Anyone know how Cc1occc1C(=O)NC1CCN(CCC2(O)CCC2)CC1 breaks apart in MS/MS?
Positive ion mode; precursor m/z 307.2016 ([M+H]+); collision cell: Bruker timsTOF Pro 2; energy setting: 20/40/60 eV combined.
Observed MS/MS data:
109.0289, 75% C6H5O2+ | 112.1127, 5% C7H14N+ | 114.0918, 5% C6H12NO+ | 178.0867, 14% C10H12NO2+ | 182.1545, 7% C11H20NO+ |
221.1288, 14% C12H17N2O2+ | 289.1914, 4% C17H25N2O2+ | 307.2023, 100% C17H27N2O3+
